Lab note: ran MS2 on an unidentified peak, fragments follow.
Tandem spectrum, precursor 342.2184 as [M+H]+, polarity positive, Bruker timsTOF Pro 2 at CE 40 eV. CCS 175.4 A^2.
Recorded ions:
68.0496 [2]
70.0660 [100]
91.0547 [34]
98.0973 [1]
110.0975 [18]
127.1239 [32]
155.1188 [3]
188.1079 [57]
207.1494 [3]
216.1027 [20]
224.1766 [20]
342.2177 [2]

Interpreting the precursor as [M+H]+ gives M = 342.2184 - 1.0073, i.e. 341.2111 Da.
Candidates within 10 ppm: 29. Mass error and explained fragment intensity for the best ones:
C13H27N9S +0.3 ppm, 100%
C20H27N3O2 +2.3 ppm, 100%
C15H28ClN7 +4.8 ppm, 100%
C13H24FN9O +6.9 ppm, 100%
On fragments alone C20H27N3O2 and C13H27N9S are a draw. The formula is C20H27N3O2 (+2.3 ppm, RDBE 9).
Fragment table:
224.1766 C12H22N3O+, loss of C8H6O
216.1027 C13H14NO2+, loss of C7H14N2
188.1079 C12H14NO+, loss of C8H14N2O
127.1239 C7H15N2+, loss of C13H13NO2
110.0975 C7H12N+, loss of C13H16N2O2
91.0547 C7H7+, loss of C13H21N3O2; benzyl/tropylium
70.0660 C4H8N+, loss of C16H20N2O2; pyrrolinium (proline/pyrrolidine immonium)
Hence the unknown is O=C(C1CCCN1C(=O)Cc1ccccc1)N1CCC2(CCCN2)C1, corresponding to C20H27N3O2.
